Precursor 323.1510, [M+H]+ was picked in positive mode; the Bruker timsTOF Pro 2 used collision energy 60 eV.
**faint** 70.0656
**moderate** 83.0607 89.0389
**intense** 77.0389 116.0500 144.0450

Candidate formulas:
C15H27FO2S2 (+0.2 ppm), C18H18N4O2 (+2.3 ppm), C14H24ClFN2O3 (-6.9 ppm), C11H15FN10O (+7.1 ppm); 39 CHNOPSFCl formulas within 10 ppm
What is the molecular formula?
C18H18N4O2
Peak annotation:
144.0450 C9H6NO+, 116.0500 C8H6N+, 83.0607 C4H7N2+, 77.0389 C6H5+, 70.0656 C4H8N+
Structure, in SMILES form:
c1(C(=O)N2CCC(n3cc(C)cn3)C2)cc(-c2ccccc2)no1
